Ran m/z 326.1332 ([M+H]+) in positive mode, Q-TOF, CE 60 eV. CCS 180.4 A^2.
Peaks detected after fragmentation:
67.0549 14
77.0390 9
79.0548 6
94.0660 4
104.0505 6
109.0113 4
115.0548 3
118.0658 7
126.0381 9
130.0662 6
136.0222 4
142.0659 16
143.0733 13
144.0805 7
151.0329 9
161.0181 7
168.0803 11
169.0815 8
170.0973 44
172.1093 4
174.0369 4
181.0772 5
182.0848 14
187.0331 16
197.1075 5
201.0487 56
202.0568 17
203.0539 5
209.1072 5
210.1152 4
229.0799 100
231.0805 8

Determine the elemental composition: C18H19N3OS. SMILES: c1ccccc1-n1c(SCC(=O)NCC#C)nc2c1CCCC2. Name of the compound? 2-[(1-phenyl-4,5,6,7-tetrahydro-1H-1,3-benzodiazol-2-yl)sulfanyl]-N-(prop-2-yn-1-yl)acetamide.
